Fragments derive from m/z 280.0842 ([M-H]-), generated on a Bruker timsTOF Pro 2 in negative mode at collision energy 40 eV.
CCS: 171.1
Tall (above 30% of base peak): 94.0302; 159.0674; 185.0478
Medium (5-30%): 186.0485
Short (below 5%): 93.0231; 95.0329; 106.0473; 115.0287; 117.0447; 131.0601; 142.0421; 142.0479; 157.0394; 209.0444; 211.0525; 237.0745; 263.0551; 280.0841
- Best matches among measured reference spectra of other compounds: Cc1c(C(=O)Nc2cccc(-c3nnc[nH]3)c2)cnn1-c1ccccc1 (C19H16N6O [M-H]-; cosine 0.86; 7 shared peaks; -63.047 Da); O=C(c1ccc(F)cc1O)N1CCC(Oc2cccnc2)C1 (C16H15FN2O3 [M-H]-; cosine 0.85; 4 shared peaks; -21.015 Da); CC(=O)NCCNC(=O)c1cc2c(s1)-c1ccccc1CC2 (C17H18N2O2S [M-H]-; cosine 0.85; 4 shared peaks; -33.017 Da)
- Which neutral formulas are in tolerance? C7H16F4N3O2P (-0.5 ppm), C14H11N5O2 (+0.7 ppm), C9H14F3N5S (-2.6 ppm), C6H15F4N5OS (-6.6 ppm); 24 CHNOPSFCl formulas within 10 ppm
- Molecular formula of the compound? C14H11N5O2
- Neutral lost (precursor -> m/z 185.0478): C5H5NO
- Best-matching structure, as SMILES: O=C(Nc1cccc(-c2nnc[nH]2)c1)c1ccc(O)nc1
